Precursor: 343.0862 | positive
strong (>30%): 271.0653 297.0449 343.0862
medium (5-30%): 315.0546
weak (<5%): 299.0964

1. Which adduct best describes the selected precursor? [M+H]+
2. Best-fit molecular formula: C16H14N4O3S
3. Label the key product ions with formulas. 315.0546 C14H11N4O3S+; 297.0449 C14H9N4O2S+; 271.0653 C13H11N4OS+
4. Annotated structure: CCOC(=O)Nc1nc2ccc(NC(=O)c3cccnc3)cc2s1
5. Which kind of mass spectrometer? Bruker timsTOF Pro 2
6. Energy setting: 20 eV
7. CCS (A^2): 186.5
